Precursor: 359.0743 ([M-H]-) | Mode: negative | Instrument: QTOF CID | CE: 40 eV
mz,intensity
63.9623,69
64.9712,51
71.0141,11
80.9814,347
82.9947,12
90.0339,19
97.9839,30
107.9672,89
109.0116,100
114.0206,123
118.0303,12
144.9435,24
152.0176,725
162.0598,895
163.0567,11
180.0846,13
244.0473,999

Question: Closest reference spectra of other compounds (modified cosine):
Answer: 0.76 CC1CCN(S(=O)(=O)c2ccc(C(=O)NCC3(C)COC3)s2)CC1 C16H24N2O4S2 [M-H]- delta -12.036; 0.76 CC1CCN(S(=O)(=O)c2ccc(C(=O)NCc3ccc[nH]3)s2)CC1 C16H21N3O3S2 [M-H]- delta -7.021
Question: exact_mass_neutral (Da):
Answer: 360.0814
Question: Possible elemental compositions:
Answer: C14H20N2O5S2 (+0.6 ppm), C12H22FO7PS (+2.2 ppm), C16H21ClO5S (+4.9 ppm), C13H23F2O3PS2 (+6.0 ppm), C15H16F3N2O3P (-9.7 ppm); 133 CHNOPSFCl formulas within 10 ppm
Question: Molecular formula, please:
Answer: C14H20N2O5S2
Question: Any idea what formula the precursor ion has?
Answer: C14H19N2O5S2-
Question: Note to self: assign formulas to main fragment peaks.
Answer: 244.0473 C10H14NO2S2-; 162.0598 C6H12NO2S-; 152.0176 C7H6NOS-; 114.0206 C4H4NO3-; 107.9672 C5OS-; 80.9814 C4HS-; 64.9712 HO2S-; 63.9623 O2S-
Question: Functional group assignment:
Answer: carboxylic acid, amide, sulfonamide, piperidine, thiophene
Question: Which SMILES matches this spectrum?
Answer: CC1CCN(S(=O)(=O)c2ccc(C(=O)NC(C)C(=O)O)s2)CC1
Question: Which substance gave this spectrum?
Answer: (2S)-2-({5-[(4-methylpiperidin-1-yl)sulfonyl]thiophen-2-yl}formamido)propanoic acid
